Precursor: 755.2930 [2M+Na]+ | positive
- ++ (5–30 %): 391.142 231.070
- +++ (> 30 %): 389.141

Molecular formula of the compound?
C20H22N4OS
Molecular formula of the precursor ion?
C40H44N8NaO2S2+
Degree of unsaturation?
12
Inferred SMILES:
CSc1nn(-c2ccccc2)c(NC(=O)CC2CC3CCC2C3)c1C#N
Instrument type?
Bruker timsTOF Pro 2
Collision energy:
60 eV
Collision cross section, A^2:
285.0
